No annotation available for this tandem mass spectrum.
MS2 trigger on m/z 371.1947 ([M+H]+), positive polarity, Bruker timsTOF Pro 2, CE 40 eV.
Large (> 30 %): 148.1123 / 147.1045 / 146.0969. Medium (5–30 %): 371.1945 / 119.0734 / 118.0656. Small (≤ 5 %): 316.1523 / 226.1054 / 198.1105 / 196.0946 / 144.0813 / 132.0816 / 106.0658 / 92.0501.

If [M+H]+ is correct, the neutral compound is 371.1947 - 1.0073 = 370.1874 Da.
Got 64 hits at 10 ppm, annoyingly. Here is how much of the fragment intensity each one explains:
C14H23FN8O3 -0.8 ppm, 100%
C19H25F3N2O2 +1.7 ppm, 100%
C17H22N8O2 +2.3 ppm, 100%
C21H26N2O4 -5.0 ppm, 100%
C16H26N4O6 +5.9 ppm, 100%
Candidates C19H25F3N2O2 and C17H22N8O2 explain the spectrum equally; C19H25F3N2O2 is correct (+1.7 ppm, RDBE 7).
Assign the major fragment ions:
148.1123 C10H14N+, loss of C9H12F3NO2
147.1045 C10H13N+, loss of C9H13F3NO2
146.0969 C10H12N+, loss of C9H14F3NO2
119.0734 C8H9N+, loss of C11H17F3NO2
118.0656 C8H8N+, loss of C11H18F3NO2
Fragment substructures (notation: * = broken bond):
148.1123 *C1(c2cccnc2)CCCC1
147.1045 *C1(c2cccnc2)CCCC1
146.0969 *C1(c2cccnc2)CCCC1
Record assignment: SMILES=CC(O)(C1CCN(C(=O)C2(c3cccnc3)CCCC2)CC1)C(F)(F)F; formula=C19H25F3N2O2
